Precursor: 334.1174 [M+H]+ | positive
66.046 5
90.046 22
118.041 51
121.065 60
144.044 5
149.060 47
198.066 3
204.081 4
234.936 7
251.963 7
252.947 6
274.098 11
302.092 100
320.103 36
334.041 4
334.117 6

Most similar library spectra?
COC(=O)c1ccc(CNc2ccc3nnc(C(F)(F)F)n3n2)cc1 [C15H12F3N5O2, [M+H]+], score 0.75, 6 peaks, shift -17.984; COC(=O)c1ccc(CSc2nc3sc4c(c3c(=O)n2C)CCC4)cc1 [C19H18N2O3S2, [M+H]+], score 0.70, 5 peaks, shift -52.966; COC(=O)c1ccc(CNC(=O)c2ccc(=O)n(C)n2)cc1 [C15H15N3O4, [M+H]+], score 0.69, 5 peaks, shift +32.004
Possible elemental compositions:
C12H25Cl2NO5 (-2.6 ppm), C19H15N3O3 (-3.7 ppm), C7H12F5N9O (+4.9 ppm); 38 CHNOPSFCl formulas within 5 ppm
Candidate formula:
C19H15N3O3
Any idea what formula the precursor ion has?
C19H16N3O3+
Proposed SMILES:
COC(=O)c1ccc(Cn2c(-c3nnco3)cc3ccccc32)cc1
Instrument:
Orbitrap ID-X
CE:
NCE 20/30/60 merged
